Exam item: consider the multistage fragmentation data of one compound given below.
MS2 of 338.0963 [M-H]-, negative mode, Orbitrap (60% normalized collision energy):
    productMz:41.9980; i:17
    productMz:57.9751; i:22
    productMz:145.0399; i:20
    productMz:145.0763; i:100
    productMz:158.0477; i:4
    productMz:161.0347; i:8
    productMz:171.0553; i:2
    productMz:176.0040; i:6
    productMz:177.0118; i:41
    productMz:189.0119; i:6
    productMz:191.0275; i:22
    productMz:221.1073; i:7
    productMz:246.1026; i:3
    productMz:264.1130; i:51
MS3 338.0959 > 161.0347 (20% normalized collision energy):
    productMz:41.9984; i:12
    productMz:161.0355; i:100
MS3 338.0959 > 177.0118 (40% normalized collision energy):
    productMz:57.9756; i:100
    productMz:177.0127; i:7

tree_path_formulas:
C18H16N3O2S- -(C10H11NO)-> C8H5N2OS-
formula	C18H17N3O2S
smiles	Cc1cccc(C)c1NC(=O)CSc1nc(=O)c2ccccc2[nH]1
